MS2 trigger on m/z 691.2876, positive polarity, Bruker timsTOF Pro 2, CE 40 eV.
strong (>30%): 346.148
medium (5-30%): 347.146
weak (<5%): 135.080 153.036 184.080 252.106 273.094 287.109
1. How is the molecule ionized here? [2M+H]+
2. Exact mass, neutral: 345.1399
3. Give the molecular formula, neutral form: C19H23NO3S
4. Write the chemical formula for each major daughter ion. 346.148 C19H24NO3S+; 252.106 C13H18NO2S+; 153.036 C8H9OS+
5. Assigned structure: CN(Cc1ccc(S(C)=O)cc1)C(=O)C(C)(C)c1ccc(O)cc1
